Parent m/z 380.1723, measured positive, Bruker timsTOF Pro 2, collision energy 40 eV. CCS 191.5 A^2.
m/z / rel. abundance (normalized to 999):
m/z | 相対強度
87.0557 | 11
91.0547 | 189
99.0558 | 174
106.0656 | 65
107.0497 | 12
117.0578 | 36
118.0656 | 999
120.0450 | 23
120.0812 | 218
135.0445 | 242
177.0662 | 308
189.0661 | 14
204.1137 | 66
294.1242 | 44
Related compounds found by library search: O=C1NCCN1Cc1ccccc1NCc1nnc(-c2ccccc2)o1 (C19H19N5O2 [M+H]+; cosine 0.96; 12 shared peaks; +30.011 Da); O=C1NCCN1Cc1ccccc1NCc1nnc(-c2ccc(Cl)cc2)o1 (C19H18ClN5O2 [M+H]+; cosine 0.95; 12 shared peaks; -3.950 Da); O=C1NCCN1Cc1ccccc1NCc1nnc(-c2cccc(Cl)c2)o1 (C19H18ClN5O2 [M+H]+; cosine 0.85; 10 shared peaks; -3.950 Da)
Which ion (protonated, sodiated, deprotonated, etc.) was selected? [M+H]+
Top-ranked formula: C20H21N5O3
Suggested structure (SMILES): COc1ccccc1-c1nnc(CNc2ccccc2CN2CCNC2=O)o1
